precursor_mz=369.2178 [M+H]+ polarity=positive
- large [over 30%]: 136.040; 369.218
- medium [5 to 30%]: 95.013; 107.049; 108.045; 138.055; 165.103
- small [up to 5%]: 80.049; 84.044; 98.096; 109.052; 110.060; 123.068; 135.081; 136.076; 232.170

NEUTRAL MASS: 368.2100
CANDIDATE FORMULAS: C22H28N2O3 (+1.4 ppm), C17H37ClN2S2 (+5.0 ppm), C18H34ClFO4 (-6.6 ppm), C15H33N2O6P (+7.9 ppm), C18H24N8O (+8.7 ppm); 46 CHNOPSFCl formulas within 10 ppm
FORMULA: C22H28N2O3
FRAGMENTS: 232.170 C15H22NO+; 165.103 C9H13N2O+; 138.055 C7H8NO2+; 136.040 C7H6NO2+; 135.081 C9H11O+; 110.060 C6H8NO+; 108.045 C6H6NO+; 107.049 C7H7O+
SMILES: n1(C)cc(C(=O)N2CCC(CCc3ccc(OCC)cc3)CC2)ccc1=O
INSTRUMENT: Bruker timsTOF Pro 2
COLLISION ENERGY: stepped 20/40/60 eV
CCS: 190.3
